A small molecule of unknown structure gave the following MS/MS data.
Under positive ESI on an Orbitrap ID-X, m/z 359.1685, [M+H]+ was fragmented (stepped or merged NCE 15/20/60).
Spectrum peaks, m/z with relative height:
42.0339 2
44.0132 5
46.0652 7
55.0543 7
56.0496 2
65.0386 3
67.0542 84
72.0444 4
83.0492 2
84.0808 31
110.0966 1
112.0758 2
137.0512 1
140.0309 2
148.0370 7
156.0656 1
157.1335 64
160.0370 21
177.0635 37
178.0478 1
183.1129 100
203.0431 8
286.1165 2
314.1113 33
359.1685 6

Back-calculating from [M+H]+, 359.1685 - 1.0073 yields a neutral mass of 358.1612 Da.
34 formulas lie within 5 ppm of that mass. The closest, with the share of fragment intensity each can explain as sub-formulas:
C14H18N10O2 -0.5 ppm, 97%
C16H21F3N4O2 -1.2 ppm, 100%
C13H22N6O6 +3.2 ppm, 89%
C11H19FN10O3 -3.7 ppm, 84%
C13H22F4N4O3 -4.4 ppm, 84%
Peak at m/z 137.0512: consistent with C7H6FN2+ from C16H21F3N4O2, impossible for C14H18N10O2.
Note: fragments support C16H21F3N4O2 best. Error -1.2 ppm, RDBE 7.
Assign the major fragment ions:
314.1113 C14H15F3N3O2+, loss of dimethylamine or ethylamine (C2H7N)
183.1129 C9H15N2O2+, loss of C7H7F3N2
177.0635 C7H8F3N2+, loss of C9H14N2O2
160.0370 C7H5F3N+, loss of C9H17N3O2
157.1335 C8H17N2O+, loss of C8H5F3N2O
84.0808 C5H10N+, loss of C11H12F3N3O2
67.0542 C5H7+, loss of C11H15F3N4O2
Parts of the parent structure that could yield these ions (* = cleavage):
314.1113 *C(=O)C1(CNC(=O)NCc2cnccc2C(F)(F)F)CCC1
183.1129 *C(=O)NCC1(C(=O)NCC)CCC1
177.0635 *NCc1cnccc1C(F)(F)F
160.0370 *Cc1cnccc1C(F)(F)F
Pretty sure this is CCNC(=O)C1(CNC(=O)NCc2cnccc2C(F)(F)F)CCC1 - formula checks out as C16H21F3N4O2.
